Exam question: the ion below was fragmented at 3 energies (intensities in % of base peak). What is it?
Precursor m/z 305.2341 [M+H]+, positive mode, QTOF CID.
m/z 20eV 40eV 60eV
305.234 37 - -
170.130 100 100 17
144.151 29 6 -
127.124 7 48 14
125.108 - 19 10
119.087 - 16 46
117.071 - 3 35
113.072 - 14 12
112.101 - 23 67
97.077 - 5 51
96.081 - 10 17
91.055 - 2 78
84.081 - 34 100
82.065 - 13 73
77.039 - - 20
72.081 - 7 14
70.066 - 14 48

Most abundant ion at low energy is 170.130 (C8H16N3O+); at high energy it is 84.081 (C5H10N+).
{"formula": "C17H28N4O", "smiles": "CCc1ccccc1CNC(=O)NCC1CN(C)CCN1C"}
